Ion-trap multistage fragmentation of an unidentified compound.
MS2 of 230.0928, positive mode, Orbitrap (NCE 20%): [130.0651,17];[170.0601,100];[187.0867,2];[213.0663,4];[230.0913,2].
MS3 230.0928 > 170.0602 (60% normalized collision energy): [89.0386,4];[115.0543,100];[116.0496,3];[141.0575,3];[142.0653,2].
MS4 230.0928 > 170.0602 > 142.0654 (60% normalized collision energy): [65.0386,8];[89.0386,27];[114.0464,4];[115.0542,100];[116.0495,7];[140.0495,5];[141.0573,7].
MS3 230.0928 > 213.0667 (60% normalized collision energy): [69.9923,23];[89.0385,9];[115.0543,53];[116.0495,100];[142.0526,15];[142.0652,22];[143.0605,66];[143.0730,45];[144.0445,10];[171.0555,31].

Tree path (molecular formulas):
C12H12N3O2+ -(CH4N2O)-> C11H8NO+ -(CO)-> C10H8N+
C12H12N3O2+ -(H3N)-> C12H9N2O2+
1. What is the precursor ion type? [M+H]+
2. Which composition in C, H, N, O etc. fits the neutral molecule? C12H11N3O2
3. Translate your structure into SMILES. c12ccccc1c(CC1OC(N)=NC1=O)c[nH]2
4. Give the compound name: (5R)-2-imino-5-(1H-indol-3-ylmethyl)-5H-1,3-oxazol-4-ol
5. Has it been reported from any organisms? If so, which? Streptomyces griseus
